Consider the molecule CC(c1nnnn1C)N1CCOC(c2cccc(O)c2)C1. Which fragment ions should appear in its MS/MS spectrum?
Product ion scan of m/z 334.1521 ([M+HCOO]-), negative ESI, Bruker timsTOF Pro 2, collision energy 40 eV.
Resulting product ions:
106.0422	3
119.0509	4
121.0289	6
204.1035	100
288.1457	14
